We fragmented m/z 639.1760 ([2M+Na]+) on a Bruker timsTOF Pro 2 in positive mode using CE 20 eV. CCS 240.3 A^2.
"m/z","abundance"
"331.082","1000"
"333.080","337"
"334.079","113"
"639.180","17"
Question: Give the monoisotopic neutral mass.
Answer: 308.0928
Question: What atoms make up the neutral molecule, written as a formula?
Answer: C15H17ClN2O3
